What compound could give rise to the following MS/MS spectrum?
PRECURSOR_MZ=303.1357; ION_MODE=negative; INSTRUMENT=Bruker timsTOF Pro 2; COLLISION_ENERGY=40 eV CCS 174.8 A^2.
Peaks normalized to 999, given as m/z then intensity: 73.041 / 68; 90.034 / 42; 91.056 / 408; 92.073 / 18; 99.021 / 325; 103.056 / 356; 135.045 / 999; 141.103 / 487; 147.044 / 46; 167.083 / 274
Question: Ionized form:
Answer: [M-H]-
Question: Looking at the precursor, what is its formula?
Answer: C16H19N2O4-
Question: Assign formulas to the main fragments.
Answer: 141.103 C7H13N2O-; 135.045 C8H7O2-; 91.056 C7H7-
Question: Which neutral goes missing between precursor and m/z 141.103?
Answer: C9H6O3
Question: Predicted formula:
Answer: C16H20N2O4
Question: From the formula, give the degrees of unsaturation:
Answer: 8
Question: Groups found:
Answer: carboxylic acid; amide; benzene ring; piperidine
Question: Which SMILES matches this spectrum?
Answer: O=C(Cc1cccc(C(=O)O)c1)NCC(=O)N1CCCCC1
